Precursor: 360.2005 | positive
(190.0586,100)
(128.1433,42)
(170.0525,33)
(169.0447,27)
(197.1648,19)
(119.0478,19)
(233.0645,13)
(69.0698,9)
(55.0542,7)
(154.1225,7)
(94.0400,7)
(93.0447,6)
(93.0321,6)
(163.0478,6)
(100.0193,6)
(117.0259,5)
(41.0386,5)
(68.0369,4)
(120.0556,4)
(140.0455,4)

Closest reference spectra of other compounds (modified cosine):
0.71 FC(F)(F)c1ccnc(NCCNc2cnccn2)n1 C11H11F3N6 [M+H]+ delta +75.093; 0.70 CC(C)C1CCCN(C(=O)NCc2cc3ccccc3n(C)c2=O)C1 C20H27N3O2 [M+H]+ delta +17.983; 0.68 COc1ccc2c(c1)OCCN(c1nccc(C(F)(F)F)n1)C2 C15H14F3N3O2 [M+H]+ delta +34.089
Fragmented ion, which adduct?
[M+H]+
Best-fit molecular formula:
C16H24F3N5O
Major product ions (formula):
190.0586 C7H7F3N3+, 170.0525 C7H6F2N3+, 128.1433 C8H18N+
Structural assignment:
CC1(C)CCCN(C(=O)NCCNc2nccc(C(F)(F)F)n2)CC1
MS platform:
Orbitrap ID-X, MSn scans merged into one pseudo-MS2
Which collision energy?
NCE 20/30/40/60 merged
